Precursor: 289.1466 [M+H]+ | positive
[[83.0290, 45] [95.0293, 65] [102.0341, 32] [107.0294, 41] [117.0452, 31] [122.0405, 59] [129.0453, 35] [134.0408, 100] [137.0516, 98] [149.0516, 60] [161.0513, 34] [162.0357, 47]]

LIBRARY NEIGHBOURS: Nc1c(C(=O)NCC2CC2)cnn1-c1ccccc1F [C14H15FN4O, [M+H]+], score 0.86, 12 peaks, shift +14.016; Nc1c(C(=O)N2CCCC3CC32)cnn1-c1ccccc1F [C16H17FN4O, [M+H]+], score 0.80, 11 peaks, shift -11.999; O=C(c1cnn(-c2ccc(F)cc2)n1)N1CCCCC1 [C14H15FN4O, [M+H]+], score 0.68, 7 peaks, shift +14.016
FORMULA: C15H17FN4O
PRECURSOR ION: C15H18FN4O+
FRAGMENTS: 161.0513 C9H6FN2+; 95.0293 C6H4F+
SMILES: CC1CCN(C(=O)c2cnn(-c3ccccc3F)c2N)C1
INSTRUMENT: Bruker timsTOF Pro 2
COLLISION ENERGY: 60 eV
CCS: 167.1
